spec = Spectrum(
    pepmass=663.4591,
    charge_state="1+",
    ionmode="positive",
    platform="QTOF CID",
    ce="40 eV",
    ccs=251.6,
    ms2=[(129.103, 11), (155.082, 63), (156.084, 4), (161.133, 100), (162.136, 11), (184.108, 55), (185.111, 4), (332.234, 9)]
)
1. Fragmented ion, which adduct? [2M+H]+
2. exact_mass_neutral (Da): 331.2260
3. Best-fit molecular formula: C19H29N3O2
4. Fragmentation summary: 184.108 C8H14N3O2+; 161.133 C12H17+; 155.082 C7H11N2O2+
5. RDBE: 7
6. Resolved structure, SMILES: Cc1c(C)c(C)c(CNC(=O)NC2CCC(=O)N(C)C2)c(C)c1C
